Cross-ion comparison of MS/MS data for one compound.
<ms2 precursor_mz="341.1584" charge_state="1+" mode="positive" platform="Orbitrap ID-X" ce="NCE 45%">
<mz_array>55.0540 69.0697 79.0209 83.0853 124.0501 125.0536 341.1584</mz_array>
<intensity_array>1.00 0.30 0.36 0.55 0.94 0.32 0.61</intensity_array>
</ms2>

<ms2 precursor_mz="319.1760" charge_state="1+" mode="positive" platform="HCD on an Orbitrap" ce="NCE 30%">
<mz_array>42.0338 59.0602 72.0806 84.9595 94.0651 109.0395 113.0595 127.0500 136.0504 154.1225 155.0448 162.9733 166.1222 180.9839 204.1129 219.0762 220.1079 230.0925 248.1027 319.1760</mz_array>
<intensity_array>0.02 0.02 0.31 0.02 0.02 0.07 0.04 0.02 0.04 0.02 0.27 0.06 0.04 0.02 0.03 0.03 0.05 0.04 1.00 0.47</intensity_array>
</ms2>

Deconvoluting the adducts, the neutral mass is 318.1692 from 341.1584 as [M+Na]+, 318.1687 from 319.1760 as [M+H]+.
formula	C16H22N4O3
fragments	from the [M+Na]+ precursor, 124.0501 C5H6N3O+; 69.0697 C5H9+; 55.0540 C4H7+
smiles	COc1cc(C(=O)N2CCCC(C(=O)N3CCCC3)C2)ncn1
